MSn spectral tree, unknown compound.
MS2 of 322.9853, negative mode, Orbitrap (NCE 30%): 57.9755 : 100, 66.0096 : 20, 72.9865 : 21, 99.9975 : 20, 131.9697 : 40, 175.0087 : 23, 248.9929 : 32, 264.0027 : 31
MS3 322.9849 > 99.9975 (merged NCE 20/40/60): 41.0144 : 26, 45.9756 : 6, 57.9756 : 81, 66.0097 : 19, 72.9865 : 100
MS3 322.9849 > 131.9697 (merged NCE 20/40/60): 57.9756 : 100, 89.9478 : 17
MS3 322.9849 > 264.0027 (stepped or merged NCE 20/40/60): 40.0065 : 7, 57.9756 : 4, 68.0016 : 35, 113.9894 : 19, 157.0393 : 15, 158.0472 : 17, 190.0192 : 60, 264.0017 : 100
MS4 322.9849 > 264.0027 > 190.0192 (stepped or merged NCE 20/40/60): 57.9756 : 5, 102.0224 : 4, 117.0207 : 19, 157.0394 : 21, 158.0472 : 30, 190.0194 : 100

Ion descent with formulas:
C10H7N6OS3- -(C8H5N3OS2)-> C2H2N3S-
C10H7N6OS3- -(C8H5N3OS)-> C2H2N3S2-
C10H7N6OS3- -(CHNS)-> C9H6N5OS2-
How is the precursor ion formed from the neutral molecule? [M-H]-
Q: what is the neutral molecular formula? C10H8N6OS3
Write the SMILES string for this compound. Nc1nnc(SCC(=O)Nc2cccc3nsnc23)s1
